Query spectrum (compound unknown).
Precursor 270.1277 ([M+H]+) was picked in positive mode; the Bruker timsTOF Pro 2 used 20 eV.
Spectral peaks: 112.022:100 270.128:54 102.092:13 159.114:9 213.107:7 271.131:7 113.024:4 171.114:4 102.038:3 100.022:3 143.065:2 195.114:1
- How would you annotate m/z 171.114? C8H15N2O2+
- m/z 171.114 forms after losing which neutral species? C4H5NS
- Chemical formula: C12H19N3O2S
- Propose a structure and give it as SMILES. Cc1ncc(CN(C)C(=O)NCC2CCCO2)s1
